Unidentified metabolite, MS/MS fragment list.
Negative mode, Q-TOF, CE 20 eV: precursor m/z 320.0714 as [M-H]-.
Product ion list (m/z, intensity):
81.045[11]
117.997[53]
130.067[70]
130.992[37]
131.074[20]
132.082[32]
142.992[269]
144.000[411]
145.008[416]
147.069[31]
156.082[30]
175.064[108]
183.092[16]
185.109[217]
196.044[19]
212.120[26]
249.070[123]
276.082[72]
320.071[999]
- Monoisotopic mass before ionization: 321.0783
- The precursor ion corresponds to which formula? C14H14N3O4S-
- Write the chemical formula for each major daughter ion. 276.082 C13H14N3O2S-; 175.064 C10H9NO2-; 145.008 C4H5N2O2S-; 144.000 C4H4N2O2S-; 142.992 C4H3N2O2S-
- Give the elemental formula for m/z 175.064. C10H9NO2-
- What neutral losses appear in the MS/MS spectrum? CO2 (carbon dioxide) to 276.082
- Deduce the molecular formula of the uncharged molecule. C14H15N3O4S
- how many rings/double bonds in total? 9
- List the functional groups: carboxylic acid; aniline nitrogen; sulfonamide; benzene ring; pyrazole
- Translate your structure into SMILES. Cn1cc(S(=O)(=O)N2CCCc3c(C(=O)O)cccc32)cn1
